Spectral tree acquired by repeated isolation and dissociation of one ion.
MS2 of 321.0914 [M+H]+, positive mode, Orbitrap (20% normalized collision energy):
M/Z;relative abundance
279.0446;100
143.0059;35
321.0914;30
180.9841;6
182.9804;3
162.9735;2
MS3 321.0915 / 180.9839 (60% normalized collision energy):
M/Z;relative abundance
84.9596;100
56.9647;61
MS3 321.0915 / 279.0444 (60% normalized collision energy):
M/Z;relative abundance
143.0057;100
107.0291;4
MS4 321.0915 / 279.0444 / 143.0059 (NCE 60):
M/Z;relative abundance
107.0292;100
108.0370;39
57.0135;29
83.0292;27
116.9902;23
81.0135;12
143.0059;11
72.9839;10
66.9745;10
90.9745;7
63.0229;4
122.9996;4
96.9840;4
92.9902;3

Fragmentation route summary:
C15H15ClFN4O+, minus C3H6 gives C12H9ClFN4O+, minus C5H4N4O gives C7H5ClF+
1. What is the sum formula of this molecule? C15H14ClFN4O
2. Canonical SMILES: CC(C)n1ncc2c(=O)n(Cc3cccc(Cl)c3F)cnc21
